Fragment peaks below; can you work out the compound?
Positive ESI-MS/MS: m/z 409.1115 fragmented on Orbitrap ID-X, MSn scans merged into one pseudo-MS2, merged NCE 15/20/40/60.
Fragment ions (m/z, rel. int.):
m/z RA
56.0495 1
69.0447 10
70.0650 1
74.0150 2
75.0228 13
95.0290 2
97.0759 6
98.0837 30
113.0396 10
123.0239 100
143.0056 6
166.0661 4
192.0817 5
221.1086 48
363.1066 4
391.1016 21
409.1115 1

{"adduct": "[M+H]+", "formula": "C20H19ClF2N2O3", "smiles": "O=C(c1ccc(F)cc1)N1CCCN(C(=O)C(O)c2ccc(Cl)cc2F)CC1"}
